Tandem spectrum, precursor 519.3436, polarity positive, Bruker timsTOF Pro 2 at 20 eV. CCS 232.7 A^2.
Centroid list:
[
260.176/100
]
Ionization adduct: [2M+H]+. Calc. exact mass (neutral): 259.1685. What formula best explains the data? C15H21N3O. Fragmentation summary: 260.176 C15H22N3O+.
